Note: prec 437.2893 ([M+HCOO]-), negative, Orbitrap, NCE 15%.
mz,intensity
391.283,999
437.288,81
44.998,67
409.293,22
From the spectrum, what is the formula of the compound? C24H40O4
Identify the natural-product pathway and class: Terpenoids > Steroids
Annotated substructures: carboxylic acid, alcohol, steroid-type tetracycle
SMILES: CC(CCC(=O)O)C1CCC2C3C(O)CC4CC(O)CCC4(C)C3CCC12C
